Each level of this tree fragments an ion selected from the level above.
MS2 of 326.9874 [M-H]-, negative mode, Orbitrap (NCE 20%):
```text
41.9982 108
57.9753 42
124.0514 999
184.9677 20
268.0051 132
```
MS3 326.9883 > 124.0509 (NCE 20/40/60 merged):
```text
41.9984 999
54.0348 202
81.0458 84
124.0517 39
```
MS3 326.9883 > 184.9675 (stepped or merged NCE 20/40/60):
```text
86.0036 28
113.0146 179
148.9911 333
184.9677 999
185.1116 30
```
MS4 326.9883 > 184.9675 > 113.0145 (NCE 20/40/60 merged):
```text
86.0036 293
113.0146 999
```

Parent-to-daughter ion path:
C12H9Cl2N4OS- -(C7H3Cl2NS)-> C5H6N3O-
{"formula": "C12H10Cl2N4OS", "smiles": "Cn1nccc1C(=O)NC(=S)Nc1cc(Cl)cc(Cl)c1"}
